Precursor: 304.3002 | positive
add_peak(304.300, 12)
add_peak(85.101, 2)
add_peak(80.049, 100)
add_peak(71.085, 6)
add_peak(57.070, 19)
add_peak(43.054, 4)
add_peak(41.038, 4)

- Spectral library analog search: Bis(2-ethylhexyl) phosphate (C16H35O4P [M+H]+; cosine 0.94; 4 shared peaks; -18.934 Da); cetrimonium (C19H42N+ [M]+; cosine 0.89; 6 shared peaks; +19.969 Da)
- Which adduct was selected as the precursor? [M]+
- So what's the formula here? C21H38N+
- Class-specific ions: 57.070 = butyl cation
- What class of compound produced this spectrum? Pyridines and derivatives / Pyridinium derivatives
- Notes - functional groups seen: pyridine, long alkyl chain
- Molecular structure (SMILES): CCCCCCCCCCCCCCCC[n+]1ccccc1
- Title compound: Cetylpyridinium
- MS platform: Orbitrap ID-X
- Collision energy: NCE 45
